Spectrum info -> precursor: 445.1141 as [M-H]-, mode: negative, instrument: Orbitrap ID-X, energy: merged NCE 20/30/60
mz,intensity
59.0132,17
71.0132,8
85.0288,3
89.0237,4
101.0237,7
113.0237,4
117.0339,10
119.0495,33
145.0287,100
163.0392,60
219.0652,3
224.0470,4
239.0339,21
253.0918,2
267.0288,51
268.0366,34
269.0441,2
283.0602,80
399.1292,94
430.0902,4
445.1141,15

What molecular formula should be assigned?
C22H22O10
Functional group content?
phenol, alcohol, methoxy, glycoside, benzene ring
Putative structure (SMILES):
COc1c(OC2OC(CO)C(O)C(O)C2O)cc2oc(-c3ccccc3)cc(=O)c2c1O
What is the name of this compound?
Oroxylin 7-O-glucoside
